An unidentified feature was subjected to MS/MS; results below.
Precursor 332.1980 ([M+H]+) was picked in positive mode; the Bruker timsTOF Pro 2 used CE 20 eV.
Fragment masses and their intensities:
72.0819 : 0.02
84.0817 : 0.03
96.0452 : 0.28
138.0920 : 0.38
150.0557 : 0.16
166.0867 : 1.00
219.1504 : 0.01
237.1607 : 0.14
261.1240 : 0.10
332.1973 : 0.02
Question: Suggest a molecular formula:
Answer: C18H25N3O3
Question: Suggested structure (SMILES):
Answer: O=C(CCn1ccccc1=O)NC1(C(=O)NCC2CC2)CCCC1
